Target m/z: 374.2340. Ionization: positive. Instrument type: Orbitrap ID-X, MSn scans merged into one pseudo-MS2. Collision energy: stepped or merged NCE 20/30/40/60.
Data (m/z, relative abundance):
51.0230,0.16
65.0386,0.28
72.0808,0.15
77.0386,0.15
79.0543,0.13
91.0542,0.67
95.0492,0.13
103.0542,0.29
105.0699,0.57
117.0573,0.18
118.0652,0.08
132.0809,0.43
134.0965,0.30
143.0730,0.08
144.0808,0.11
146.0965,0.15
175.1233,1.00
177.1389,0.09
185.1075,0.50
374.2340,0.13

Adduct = [M+H]+
Formula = C23H27N5
Diagnostic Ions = 91.0542 = benzyl/tropylium; 77.0386 = phenyl
Class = Pyrazoles
Smiles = n1(-c2ccccc2)nc(C)c(C=NN2CCN(Cc3ccccc3)CC2)c1C
Name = SANT-1
